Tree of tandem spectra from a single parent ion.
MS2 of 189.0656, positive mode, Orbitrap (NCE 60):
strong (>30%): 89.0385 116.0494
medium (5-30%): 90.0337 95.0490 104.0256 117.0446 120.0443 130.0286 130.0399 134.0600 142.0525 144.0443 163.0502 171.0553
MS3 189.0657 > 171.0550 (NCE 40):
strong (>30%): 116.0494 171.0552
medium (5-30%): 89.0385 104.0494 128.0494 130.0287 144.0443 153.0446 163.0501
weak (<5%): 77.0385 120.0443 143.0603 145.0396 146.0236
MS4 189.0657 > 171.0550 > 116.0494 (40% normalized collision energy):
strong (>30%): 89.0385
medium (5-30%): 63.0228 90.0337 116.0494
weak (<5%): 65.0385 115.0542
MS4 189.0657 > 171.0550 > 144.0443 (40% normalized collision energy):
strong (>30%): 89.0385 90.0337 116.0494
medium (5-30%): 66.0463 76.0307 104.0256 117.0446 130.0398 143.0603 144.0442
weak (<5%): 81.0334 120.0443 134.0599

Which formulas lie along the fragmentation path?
C10H9N2O2+ -(H2O)-> C10H7N2O+ -(C2HNO)-> C8H6N+
C10H9N2O2+ -(H2O)-> C10H7N2O+ -(CHN)-> C9H6NO+
Ionized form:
[M+H]+
Which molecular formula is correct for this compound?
C10H8N2O2
Identified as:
2-(1H-pyrazol-1-yl)benzoic acid
Structure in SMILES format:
O=C(O)c1ccccc1-n1cccn1
